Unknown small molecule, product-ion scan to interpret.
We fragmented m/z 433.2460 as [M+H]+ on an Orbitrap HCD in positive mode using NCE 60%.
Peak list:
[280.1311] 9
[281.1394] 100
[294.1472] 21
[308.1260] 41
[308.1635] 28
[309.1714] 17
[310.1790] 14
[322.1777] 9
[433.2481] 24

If [M+H]+ is correct, the neutral compound is 433.2460 - 1.0073 = 432.2387 Da.
formula_candidates=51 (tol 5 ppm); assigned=C23H28N8O; error=+0.3 ppm; rdbe=14
Assign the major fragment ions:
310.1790 C16H20N7+, loss of C7H9NO
308.1260 C15H14N7O+, loss of C8H15N
294.1472 C15H16N7+, loss of C8H13NO
280.1311 C14H14N7+, loss of C9H15NO
What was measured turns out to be CCn1c(C(=O)N(C2CC2)C2CC2)cc2c3c(ncn3C)c(Nc3cc(C)n(C)n3)nc21, i.e. C23H28N8O.
